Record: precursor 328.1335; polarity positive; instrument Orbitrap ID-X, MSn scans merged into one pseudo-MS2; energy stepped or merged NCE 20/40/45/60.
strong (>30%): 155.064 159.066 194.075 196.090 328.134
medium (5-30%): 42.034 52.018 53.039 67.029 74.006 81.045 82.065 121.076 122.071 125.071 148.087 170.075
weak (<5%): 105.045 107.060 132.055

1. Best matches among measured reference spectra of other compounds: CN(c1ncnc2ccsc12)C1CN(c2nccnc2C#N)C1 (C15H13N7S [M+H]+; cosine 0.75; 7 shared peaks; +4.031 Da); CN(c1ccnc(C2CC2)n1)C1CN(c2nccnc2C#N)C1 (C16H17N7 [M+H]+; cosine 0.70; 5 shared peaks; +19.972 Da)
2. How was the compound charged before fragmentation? [M+H]+
3. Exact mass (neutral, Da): 327.1266
4. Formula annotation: C15H17N7S
5. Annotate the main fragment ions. 196.090 C9H14N3S+, 194.075 C9H12N3S+, 159.066 C8H7N4+
6. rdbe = 11
7. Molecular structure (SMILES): CSc1nc(C)cc(N(C)C2CN(c3nccnc3C#N)C2)n1
8. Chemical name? 3-(3-{methyl[6-methyl-2-(methylsulfanyl)pyrimidin-4-yl]amino}azetidin-1-yl)pyrazine-2-carbonitrile
